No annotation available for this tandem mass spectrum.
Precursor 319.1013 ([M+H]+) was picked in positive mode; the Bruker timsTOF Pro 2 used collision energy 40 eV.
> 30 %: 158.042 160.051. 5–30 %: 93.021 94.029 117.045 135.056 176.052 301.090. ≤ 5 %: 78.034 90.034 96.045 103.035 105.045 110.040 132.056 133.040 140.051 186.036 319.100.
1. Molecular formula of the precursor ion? C15H13F2N4O2+
2. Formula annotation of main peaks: 301.090 C15H11F2N4O+, 158.042 C7H6F2NO+, 135.056 C7H7N2O+, 132.056 C7H6N3+, 117.045 C7H5N2+, 96.045 C5H6NO+, 94.029 C5H4NO+, 78.034 C5H4N+
3. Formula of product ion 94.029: C5H4NO+
4. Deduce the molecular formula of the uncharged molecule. C15H12F2N4O2
5. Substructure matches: amide, benzene ring, pyridine, pyrazole
6. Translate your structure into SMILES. O=C(Nc1cccc2cn[nH]c12)c1cccc(OCC(F)F)n1
7. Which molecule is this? 6-(2,2-difluoroethoxy)-N-(1H-indazol-7-yl)pyridine-2-carboxamide
